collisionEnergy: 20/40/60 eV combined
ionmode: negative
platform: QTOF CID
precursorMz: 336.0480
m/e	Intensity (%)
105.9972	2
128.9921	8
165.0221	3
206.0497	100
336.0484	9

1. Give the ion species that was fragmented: [M-H]-
2. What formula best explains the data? C13H17ClFNO4S
3. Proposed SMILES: CC(NS(=O)(=O)CC1COCOC1)c1c(F)cccc1Cl
4. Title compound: N-[1-(2-chloro-6-fluorophenyl)ethyl]-1-(1,3-dioxan-5-yl)methanesulfonamide
